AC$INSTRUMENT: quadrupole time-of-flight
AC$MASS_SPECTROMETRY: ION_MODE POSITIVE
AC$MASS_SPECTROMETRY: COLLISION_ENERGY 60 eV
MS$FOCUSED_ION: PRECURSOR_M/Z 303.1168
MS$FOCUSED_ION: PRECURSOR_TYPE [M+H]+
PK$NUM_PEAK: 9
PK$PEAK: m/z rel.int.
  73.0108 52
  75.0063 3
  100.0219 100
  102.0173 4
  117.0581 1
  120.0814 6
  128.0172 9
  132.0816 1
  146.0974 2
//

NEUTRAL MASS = 302.1089
PRECURSOR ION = C16H19N2O2S+
FRAGMENTS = 128.0172 C5H6NOS+; 120.0814 C8H10N+; 100.0219 C4H6NS+
FORMULA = C16H18N2O2S
RDBE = 9
SMILES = Cc1ccc2c(c1)CCCN2C(=O)Cn1c(C)csc1=O
NAME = 4-methyl-3-[2-(6-methyl-1,2,3,4-tetrahydroquinolin-1-yl)-2-oxoethyl]-2,3-dihydro-1,3-thiazol-2-one
